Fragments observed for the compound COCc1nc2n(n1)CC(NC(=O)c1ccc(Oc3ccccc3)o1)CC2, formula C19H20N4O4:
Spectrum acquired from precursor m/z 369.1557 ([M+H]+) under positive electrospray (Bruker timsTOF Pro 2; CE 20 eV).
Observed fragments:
STRONG, > 30 %	337.130 [C18H17N4O3+] 369.156 [C19H21N4O4+]
MEDIUM, 5–30 %	134.072 [C7H8N3+] 309.135 [C17H17N4O2+]
WEAK, ≤ 5 %	177.078 [C8H9N4O+] 187.040 [C11H7O3+]
